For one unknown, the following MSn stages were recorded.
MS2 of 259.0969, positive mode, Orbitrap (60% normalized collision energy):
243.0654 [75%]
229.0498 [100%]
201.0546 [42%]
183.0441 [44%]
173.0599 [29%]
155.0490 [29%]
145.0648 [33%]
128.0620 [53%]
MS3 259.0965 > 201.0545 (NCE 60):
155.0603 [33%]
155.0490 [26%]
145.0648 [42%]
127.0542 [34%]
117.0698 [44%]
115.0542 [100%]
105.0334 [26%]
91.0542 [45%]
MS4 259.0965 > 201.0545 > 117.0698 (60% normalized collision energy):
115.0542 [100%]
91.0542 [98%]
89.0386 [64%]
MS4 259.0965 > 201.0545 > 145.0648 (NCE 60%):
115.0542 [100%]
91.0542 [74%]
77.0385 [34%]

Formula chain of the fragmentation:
C15H15O4+ -(C3H6O)-> C12H9O3+ -(C2O2)-> C10H9O+
- Which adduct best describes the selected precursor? [M+H]+
- Top-ranked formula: C15H14O4
- Putative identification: Luvangetin
- Canonical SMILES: COc1c2c(cc3ccc(=O)oc13)C=CC(C)(C)O2
- Most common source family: Rutaceae
